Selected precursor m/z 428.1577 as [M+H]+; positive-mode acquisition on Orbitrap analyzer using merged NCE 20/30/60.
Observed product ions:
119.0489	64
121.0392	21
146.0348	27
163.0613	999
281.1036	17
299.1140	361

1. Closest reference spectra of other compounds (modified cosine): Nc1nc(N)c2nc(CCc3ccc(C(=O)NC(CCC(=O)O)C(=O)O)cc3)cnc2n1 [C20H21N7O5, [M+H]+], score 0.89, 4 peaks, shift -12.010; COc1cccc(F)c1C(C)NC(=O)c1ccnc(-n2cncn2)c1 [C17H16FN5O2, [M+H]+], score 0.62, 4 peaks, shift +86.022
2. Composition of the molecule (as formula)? C20H21N5O6
3. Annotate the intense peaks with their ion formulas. 163.0613 C7H7N4O+, 119.0489 C8H7O+
4. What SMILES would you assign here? NC1=NC(=O)C2C(CCc3ccc(C(=O)NC(CCC(=O)O)C(=O)O)cc3)=CN=C2N1
5. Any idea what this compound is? Pemetrexed (disodium hemipenta
